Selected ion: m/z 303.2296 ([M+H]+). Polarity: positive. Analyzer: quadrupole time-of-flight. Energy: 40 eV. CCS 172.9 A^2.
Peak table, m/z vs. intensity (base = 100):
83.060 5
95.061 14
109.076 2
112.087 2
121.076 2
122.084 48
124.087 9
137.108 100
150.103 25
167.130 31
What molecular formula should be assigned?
C16H26N6
Can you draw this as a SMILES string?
CCc1nc2n(n1)CC(NCc1c[nH]nc1C(C)(C)C)CC2
